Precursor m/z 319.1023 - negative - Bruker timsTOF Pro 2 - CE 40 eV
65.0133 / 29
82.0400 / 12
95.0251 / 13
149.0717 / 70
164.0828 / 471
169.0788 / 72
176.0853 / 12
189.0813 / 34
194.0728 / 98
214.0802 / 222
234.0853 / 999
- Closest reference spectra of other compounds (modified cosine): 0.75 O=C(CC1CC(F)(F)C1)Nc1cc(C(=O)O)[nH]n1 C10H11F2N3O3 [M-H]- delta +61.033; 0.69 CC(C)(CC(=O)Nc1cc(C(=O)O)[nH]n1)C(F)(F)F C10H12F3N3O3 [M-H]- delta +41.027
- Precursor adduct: [M-H]-
- Neutral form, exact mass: 320.1096
- Formulas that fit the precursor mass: C12H15F3N4O3 (-0.2 ppm), C16H23Cl2FO (-4.4 ppm), C11H23Cl2FN2O3 (+8.1 ppm), C10H17FN6O3S (+9.0 ppm); 59 CHNOPSFCl formulas within 10 ppm
- Which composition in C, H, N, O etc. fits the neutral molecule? C12H15F3N4O3
- Precursor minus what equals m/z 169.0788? C4H4F2N2O2
- Assigned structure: O=C(O)c1cc(NC(=O)C2CCCN(CC(F)(F)F)C2)n[nH]1
